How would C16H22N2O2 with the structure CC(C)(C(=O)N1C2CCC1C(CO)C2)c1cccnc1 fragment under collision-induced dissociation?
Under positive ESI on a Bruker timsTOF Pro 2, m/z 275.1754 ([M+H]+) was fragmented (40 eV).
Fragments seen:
- INTENSE (30-100%): 121.089 [C8H11N+]	120.081 [C8H10N+]
- MODERATE (5-30%): 165.103 [C9H13N2O+]	128.107 [C7H14NO+]	106.066 [C7H8N+]	92.050 [C6H6N+]
- FAINT (0-5%): 110.097 [C7H12N+]	93.071 [C7H9+]	91.055 [C7H7+]	80.050 [C5H6N+]	79.042 [C5H5N+]	77.040 [C6H5+]
CCS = 165.4
